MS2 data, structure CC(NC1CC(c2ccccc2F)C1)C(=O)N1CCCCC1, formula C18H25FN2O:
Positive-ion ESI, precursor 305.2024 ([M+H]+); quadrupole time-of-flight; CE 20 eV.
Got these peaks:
86.097 8 C5H12N+
149.077 9 C10H10F+
192.119 100 C12H15FN+
305.203 46 C18H26FN2O+
CCS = 177.4
